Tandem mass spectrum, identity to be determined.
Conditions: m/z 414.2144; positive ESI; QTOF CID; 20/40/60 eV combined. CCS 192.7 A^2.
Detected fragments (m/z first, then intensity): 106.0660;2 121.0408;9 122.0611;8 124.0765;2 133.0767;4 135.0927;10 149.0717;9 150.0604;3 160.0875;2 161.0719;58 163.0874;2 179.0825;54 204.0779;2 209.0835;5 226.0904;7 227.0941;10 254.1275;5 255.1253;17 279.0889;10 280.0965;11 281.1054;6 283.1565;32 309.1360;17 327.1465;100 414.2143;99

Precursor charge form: [M+H]+
Observed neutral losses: C4H9NO (morpholine) to 327.1465
Formula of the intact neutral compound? C21H27N5O4
Suggested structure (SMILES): CCOc1cccnc1C(=O)NCC1CCn2ncc(C(=O)N3CCOCC3)c2C1
What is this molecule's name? 3-ethoxy-N-{[3-(morpholine-4-carbonyl)-4H,5H,6H,7H-pyrazolo[1,5-a]pyridin-5-yl]methyl}pyridine-2-carboxamide
